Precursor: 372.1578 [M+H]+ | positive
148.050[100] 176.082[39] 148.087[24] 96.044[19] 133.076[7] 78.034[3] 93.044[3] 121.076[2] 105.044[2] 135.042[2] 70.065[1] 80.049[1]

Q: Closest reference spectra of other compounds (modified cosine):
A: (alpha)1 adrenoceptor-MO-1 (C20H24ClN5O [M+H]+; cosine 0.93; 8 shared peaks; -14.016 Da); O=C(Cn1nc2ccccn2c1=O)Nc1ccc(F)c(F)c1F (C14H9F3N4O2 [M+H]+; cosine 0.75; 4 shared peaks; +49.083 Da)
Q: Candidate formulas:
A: C14H27F2N3O2S2 (-2.0 ppm), C19H22ClN5O (-2.1 ppm), C13H27Cl2N5O3 (+3.8 ppm), C12H27ClN5O4P (+4.3 ppm); 39 CHNOPSFCl formulas within 5 ppm
Q: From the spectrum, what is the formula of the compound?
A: C19H22ClN5O
Q: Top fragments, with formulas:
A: 176.082 C9H10N3O+; 148.087 C8H10N3+; 148.050 C7H6N3O+; 133.076 C8H9N2+; 78.034 C5H4N+
Q: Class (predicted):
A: Diazinanes / Piperazines
Q: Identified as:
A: trazodone
Q: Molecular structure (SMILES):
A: c1c(Cl)cccc1N1CCN(CCCn2nc3ccccn3c2=O)CC1
Q: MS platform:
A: Orbitrap ID-X
Q: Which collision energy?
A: 60% (normalized)
